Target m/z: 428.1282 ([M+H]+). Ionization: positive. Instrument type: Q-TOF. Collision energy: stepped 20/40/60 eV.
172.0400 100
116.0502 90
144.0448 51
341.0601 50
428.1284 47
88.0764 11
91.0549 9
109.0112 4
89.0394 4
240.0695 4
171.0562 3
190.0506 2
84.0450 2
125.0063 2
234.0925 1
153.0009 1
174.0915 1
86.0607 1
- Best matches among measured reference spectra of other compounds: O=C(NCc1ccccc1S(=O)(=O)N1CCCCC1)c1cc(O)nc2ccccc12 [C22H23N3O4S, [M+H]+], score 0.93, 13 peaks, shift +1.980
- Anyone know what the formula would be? C21H21N3O5S
- Structural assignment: O=C(NCc1ccccc1S(=O)(=O)N1CCOCC1)c1cc(O)nc2ccccc12
